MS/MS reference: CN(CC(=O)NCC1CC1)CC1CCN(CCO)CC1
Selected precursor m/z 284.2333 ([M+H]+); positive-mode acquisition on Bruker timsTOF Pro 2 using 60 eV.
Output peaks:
mz,intensity
69.070,6
70.065,5
74.060,4
81.070,2
82.065,15
88.076,7
94.066,4
96.081,4
98.097,43
100.076,4
114.092,4
124.113,5
140.108,4
142.123,100
Ion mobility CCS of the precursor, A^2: 168.6
